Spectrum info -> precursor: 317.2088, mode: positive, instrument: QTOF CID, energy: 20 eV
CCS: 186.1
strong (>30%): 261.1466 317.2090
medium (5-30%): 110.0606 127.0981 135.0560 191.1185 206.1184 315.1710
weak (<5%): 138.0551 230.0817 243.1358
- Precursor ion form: [M+H]+
- Based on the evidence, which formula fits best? C16H24N6O
- Give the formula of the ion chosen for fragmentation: C16H25N6O+
- Deduced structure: CC(C)c1nnc(NC(=O)c2cc(C3CC3)n(C(C)(C)C)n2)[nH]1
